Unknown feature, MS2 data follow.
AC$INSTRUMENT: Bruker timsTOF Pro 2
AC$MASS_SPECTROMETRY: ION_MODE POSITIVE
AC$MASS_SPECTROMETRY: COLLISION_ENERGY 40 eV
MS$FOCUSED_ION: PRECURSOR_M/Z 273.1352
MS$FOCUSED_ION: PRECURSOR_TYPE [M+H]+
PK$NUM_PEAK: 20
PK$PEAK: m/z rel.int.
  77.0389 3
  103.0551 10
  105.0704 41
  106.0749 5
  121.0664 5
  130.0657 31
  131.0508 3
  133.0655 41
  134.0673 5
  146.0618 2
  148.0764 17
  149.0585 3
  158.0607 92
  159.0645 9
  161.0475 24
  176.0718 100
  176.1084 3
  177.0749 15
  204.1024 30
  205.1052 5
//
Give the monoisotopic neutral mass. 272.1273
Looking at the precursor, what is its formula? C14H17N4O2+
Peak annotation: 204.1024 C12H14NO2+, 176.0718 C10H10NO2+, 158.0607 C10H8NO+, 148.0764 C9H10NO+, 133.0655 C9H9O+, 130.0657 C9H8N+, 105.0704 C8H9+, 103.0551 C8H7+
Identify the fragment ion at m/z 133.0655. C9H9O+
Which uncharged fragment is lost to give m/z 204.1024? C2H3N3
Which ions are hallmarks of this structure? 77.0389 = phenyl
So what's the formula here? C14H16N4O2
Sum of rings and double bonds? 9
Functional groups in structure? amide, phenol, benzene ring
Name: 1-(7-hydroxy-1,2,3,4-tetrahydroisoquinolin-2-yl)-3-(1H-1,2,3-triazol-1-yl)propan-1-one
2D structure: n1ccn(CCC(=O)N2CCc3ccc(O)cc3C2)n1
